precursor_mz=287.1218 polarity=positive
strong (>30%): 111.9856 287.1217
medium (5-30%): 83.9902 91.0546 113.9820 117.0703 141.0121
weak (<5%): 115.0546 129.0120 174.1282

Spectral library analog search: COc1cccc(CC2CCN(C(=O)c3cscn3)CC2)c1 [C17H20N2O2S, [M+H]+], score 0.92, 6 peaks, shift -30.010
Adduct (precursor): [M+H]+
Computed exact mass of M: 286.1140
Formulas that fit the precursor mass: C16H18N2OS (+1.9 ppm), C12H18N2O6 (-6.9 ppm), C13H22N2OS2 (-9.9 ppm); 34 CHNOPSFCl formulas within 10 ppm
Molecular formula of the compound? C16H18N2OS
List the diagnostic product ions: 91.0546 = benzyl/tropylium
Which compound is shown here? 3-methyl-4-phenyl-1-(1,3-thiazole-4-carbonyl)piperidine
2D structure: CC1CN(C(=O)c2cscn2)CCC1c1ccccc1
Instrument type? Bruker timsTOF Pro 2
Which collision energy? stepped 20/40/60 eV
Collision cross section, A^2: 163.9
